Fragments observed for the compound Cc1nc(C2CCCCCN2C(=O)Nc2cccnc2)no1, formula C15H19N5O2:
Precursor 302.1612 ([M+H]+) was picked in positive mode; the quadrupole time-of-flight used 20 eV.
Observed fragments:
m/z 98.0971 intensidad 592 C6H12N+; m/z 121.0402 intensidad 613 C6H5N2O+; m/z 166.0981 intensidad 302 C8H12N3O+; m/z 182.1294 intensidad 868 C9H16N3O+;
m/z 208.1089 intensidad 729 C10H14N3O2+; m/z 218.1299 intensidad 60 C12H16N3O+; m/z 302.1616 intensidad 1000 C15H20N5O2+
